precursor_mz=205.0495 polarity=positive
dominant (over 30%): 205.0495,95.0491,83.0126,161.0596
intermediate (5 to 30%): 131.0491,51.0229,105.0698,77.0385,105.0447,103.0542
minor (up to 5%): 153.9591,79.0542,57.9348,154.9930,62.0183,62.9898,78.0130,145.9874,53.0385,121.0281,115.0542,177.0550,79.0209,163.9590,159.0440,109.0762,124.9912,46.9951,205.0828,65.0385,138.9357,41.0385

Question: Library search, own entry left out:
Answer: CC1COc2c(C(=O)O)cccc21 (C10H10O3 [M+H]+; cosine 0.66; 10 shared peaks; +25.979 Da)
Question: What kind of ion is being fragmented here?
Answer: [M+H]+
Question: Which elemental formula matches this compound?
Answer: C11H8O4
Question: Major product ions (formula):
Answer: 161.0596 C10H9O2+, 131.0491 C9H7O+, 103.0542 C8H7+, 77.0385 C6H5+
Question: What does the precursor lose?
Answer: CO2 (carbon dioxide) to 161.0596
Question: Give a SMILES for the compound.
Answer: O=c1c(C)c(C(=O)O)oc2ccccc12
Question: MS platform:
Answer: Orbitrap ID-X, MSn scans merged into one pseudo-MS2
Question: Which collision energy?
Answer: merged NCE 20/40/45/60
